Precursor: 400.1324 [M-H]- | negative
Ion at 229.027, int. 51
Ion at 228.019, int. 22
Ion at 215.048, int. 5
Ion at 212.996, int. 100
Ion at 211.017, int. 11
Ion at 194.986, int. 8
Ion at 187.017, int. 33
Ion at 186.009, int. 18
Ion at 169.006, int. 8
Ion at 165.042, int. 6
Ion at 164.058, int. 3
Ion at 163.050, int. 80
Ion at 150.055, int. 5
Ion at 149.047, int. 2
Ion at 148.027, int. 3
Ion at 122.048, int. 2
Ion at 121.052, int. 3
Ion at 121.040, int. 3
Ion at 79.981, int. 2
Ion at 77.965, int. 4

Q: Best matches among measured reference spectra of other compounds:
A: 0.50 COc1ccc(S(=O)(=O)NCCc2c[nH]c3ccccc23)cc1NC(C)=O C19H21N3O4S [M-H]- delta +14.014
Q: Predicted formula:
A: C20H23N3O4S
Q: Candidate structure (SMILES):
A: CCOc1ccc(NC(C)=O)cc1S(=O)(=O)NCCc1c[nH]c2ccccc12
Q: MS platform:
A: Orbitrap ID-X
Q: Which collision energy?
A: 60% (normalized)
